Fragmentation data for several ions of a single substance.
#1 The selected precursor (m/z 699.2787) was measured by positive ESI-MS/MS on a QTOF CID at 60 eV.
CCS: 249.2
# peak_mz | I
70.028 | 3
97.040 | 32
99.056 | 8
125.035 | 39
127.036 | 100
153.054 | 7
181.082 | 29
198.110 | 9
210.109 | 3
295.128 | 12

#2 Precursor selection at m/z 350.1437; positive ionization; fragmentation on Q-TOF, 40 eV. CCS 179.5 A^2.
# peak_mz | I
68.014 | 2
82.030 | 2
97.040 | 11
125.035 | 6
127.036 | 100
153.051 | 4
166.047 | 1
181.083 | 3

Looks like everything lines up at 349.1357 from 699.2787 as [2M+H]+; 349.1364 from 350.1437 as [M+H]+ neutral.
formula	C16H17F2N5O2
fragments	from the [2M+H]+ precursor, 181.082 C11H11F2+, 127.036 C7H5F2+
smiles	c1ccc(F)c(C2(CNC(=O)c3cn(CC(N)=O)nn3)CCC2)c1F
